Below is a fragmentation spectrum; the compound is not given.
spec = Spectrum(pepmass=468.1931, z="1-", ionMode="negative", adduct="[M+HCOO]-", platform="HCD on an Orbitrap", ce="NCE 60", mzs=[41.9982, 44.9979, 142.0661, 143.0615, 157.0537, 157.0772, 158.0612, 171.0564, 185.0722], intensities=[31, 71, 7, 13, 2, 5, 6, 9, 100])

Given [M+HCOO]-, one obtains M = 468.1931 - 44.9982 = 423.1949 Da.
Mass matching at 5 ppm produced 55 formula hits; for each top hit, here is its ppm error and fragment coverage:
C27H25N3O2 +0.5 ppm, 100%
C20H25N9S -1.1 ppm, 100%
C21H31Cl2N5 -1.8 ppm, 100%
C22H26ClN7 +2.5 ppm, 100%
Fragments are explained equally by C27H25N3O2 and C20H25N9S; identified formula C27H25N3O2 (+0.5 ppm, RDBE 17).
The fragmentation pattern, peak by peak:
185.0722 C11H9N2O-, loss of C17H17NO3
171.0564 C10H7N2O-, loss of C18H19NO3
158.0612 C10H8NO-, loss of C18H18N2O3
157.0772 C10H9N2-, loss of C18H17NO4
143.0615 C9H7N2-, loss of C19H19NO4
142.0661 C10H8N-, loss of C18H18N2O4
41.9982 CNO-, loss of C27H26N2O3; cyanate
Give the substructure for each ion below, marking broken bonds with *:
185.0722 *Cn1cnc(-c2ccccc2)cc1=O
171.0564 *n1cnc(-c2ccccc2)cc1=O
Verdict: O=C(Cn1cnc(-c2ccccc2)cc1=O)NCCC(c1ccccc1)c1ccccc1 (formula C27H25N3O2).
